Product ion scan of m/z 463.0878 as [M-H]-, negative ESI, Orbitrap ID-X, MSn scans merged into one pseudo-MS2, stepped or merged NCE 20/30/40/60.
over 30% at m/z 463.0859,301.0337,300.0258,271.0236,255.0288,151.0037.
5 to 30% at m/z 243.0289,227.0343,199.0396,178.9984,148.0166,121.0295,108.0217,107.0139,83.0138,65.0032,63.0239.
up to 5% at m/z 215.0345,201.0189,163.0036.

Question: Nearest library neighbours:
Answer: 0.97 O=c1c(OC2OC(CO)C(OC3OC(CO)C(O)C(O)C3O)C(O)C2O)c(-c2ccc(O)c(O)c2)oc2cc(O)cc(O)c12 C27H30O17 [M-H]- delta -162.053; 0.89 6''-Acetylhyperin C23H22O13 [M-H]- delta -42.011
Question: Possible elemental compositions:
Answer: C16H25N4O6PS2 (-0.5 ppm), C21H20O12 (-0.9 ppm), C18H17F5N4O3S (+2.0 ppm); 210 CHNOPSFCl formulas within 5 ppm
Question: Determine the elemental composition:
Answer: C21H20O12
Question: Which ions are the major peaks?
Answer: 301.0337 C15H9O7-, 300.0258 C15H8O7-, 271.0236 C14H7O6-
Question: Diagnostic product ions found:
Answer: 151.0037 = flavonoid A-ring RDA ion (1,3A-)
Question: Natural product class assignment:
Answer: Shikimates and Phenylpropanoids > Flavonoids > Flavonols
Question: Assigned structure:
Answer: O=c1c(OC2OC(CO)C(O)C(O)C2O)c(-c2ccc(O)c(O)c2)oc2cc(O)cc(O)c12
Question: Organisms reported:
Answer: Hypericum perforatum, Malus pumila, Malus domestica, Crataegus monogyna and 1006 more
